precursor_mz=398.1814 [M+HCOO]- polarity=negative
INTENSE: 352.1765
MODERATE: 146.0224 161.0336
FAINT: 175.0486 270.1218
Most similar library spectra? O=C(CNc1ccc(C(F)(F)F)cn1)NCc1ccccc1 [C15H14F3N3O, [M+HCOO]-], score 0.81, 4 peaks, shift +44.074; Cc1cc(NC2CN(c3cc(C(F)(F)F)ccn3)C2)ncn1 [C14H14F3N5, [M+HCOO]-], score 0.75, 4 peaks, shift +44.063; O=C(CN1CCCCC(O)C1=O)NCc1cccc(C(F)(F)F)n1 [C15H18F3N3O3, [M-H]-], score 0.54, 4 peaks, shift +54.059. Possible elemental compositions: C12H28FN7S2 (+0.1 ppm), C12H28N5O5P (+1.1 ppm), C17H22F3N5 (+1.3 ppm), C19H23N5O2 (-5.6 ppm), C16H24FN5O3 (-8.8 ppm); 34 CHNOPSFCl formulas within 10 ppm. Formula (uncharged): C17H22F3N5. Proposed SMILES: CN1CCCC(CNc2ccnc(C(F)(F)F)c2)C1c1ccnn1C. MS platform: Bruker timsTOF Pro 2. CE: 40 eV. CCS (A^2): 188.6.
